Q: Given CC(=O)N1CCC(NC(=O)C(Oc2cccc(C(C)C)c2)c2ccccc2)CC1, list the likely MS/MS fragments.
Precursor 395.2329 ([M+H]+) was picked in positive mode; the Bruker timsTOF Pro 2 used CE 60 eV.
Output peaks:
mz:80.0504 rel_int:8 | mz:82.0660 rel_int:100 | mz:84.0816 rel_int:56 | mz:91.0548 rel_int:37 | mz:106.0656 rel_int:8
mz:126.0917 rel_int:10 | mz:146.0971 rel_int:12 | mz:147.0814 rel_int:4 | mz:165.0700 rel_int:3 | mz:183.0809 rel_int:4
mz:210.1040 rel_int:5 | mz:225.1285 rel_int:3
